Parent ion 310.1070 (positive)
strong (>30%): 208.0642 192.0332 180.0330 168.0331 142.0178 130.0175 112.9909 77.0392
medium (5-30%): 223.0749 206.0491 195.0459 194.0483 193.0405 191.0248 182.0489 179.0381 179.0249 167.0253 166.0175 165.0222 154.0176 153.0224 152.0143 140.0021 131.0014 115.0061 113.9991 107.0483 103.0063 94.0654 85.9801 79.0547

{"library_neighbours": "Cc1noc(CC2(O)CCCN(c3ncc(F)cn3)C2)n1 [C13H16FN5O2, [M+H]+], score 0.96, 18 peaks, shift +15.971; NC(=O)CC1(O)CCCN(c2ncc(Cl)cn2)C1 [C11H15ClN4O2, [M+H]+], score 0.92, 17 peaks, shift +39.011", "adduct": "[M+H]+", "candidate_formulas": "C16H17F2NOS (-0.5 ppm), C13H16ClN5O2 (+1.5 ppm), C16H14F3NO2 (+6.7 ppm), C11H15ClF3N5 (+9.4 ppm); 47 CHNOPSFCl formulas within 10 ppm", "formula": "C13H16ClN5O2", "smiles": "Cc1noc(CC2(O)CCCN(c3ncc(Cl)cn3)C2)n1", "name": "1-(5-chloropyrimidin-2-yl)-3-[(3-methyl-1,2,4-oxadiazol-5-yl)methyl]piperidin-3-ol", "instrument": "Bruker timsTOF Pro 2", "collision_energy": "60 eV", "ccs": "165.7"}
